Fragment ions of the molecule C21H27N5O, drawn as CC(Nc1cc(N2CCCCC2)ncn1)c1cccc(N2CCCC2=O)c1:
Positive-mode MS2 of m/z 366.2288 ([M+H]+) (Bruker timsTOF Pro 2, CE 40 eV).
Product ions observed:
132.081=2%,170.097=14%,179.130=100%,188.107=86%,366.229=5%
